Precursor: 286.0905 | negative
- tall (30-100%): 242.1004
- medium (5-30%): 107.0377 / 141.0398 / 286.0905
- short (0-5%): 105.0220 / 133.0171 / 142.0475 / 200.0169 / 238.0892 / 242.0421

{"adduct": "[M-H]-", "formula": "C13H15F2NO4", "smiles": "CC(C)(C)OC(=O)Nc1ccc(C(F)(F)C(=O)O)cc1", "name": "2-(4-((tert-Butoxycarbonyl)amino)phenyl)-2,2-difluoroacetic acid", "instrument": "Orbitrap ID-X", "collision_energy": "NCE 20"}
